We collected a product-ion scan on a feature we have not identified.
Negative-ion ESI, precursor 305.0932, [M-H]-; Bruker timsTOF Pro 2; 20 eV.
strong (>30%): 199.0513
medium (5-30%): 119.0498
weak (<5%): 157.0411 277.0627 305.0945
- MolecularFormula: C18H14N2O3
- Structure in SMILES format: Oc1ccc(CCc2nc(-c3cc4ccccc4o3)no2)cc1
